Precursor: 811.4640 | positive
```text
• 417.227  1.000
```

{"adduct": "[2M+Na]+", "neutral_mass": "394.2369", "formula": "C23H30N4O2", "precursor_ion": "C46H60N8NaO4+", "instrument": "Bruker timsTOF Pro 2", "collision_energy": "20/40/60 eV combined", "ccs": "273.2"}
